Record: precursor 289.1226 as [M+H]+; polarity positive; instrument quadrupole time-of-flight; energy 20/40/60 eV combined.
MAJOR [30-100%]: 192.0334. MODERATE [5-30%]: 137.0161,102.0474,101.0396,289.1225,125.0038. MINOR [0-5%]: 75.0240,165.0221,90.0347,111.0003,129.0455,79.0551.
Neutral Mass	288.1142
Precursor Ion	C15H18ClN4+
Fragments	192.0334 C9H7ClN3+
Formula	C15H17ClN4
Rdbe	9
Groups	secondary amine, benzene ring, aryl chloride
Smiles	Clc1ccc(-n2ncc(CNC3CC4(CC4)C3)n2)cc1
